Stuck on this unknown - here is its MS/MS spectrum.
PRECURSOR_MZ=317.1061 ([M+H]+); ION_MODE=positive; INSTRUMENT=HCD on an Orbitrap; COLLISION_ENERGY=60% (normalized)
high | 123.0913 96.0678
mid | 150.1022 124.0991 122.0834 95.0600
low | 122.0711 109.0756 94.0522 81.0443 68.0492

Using [M+H]+, the arithmetic 317.1061 - 1.0073 gives 316.0988 Da for M.
formula_candidates=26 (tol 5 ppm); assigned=C15H16N4O2S; error=-1.8 ppm; rdbe=10
Interpretation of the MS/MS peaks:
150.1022 C8H12N3+, loss of C7H5NO2S
124.0991 C7H12N2+, loss of C8H5N2O2S
123.0913 C7H11N2+, loss of C8H6N2O2S
122.0834 C7H10N2+, loss of C8H7N2O2S
109.0756 C6H9N2+, loss of C9H8N2O2S
96.0678 C5H8N2+, loss of C10H9N2O2S
95.0600 C5H7N2+, loss of C10H10N2O2S
Each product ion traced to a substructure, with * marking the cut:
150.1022 *N1CCc2ncn(CC)c2C1
96.0678 *c1ncn(CC)c1*
95.0600 *c1ncn(CC)c1*
The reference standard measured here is 4-({3-ETHYL-3H,4H,5H,6H,7H-IMIDAZO[4,5-C]PYRIDIN-5-YL}SULFONYL)BENZONITRILE, C15H16N4O2S, CCn1cnc2c1CN(S(=O)(=O)c1ccc(C#N)cc1)CC2.
